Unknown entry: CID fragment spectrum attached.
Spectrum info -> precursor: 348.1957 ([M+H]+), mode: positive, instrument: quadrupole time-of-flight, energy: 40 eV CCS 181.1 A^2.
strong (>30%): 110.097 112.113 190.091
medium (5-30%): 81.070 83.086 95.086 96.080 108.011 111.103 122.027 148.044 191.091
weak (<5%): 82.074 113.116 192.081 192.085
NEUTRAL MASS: 347.1879
PRECURSOR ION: C15H30N3O4S+
FRAGMENTS: 190.091 C8H16NO2S+; 148.044 C5H10NO2S+; 112.113 C7H14N+; 110.097 C7H12N+; 83.086 C6H11+
FORMULA: C15H29N3O4S
RDBE: 3
GROUPS: alcohol, sulfonamide, urea, piperidine
SMILES: CCC1CN(S(C)(=O)=O)CCC1NC(=O)NC1CCC(O)CC1
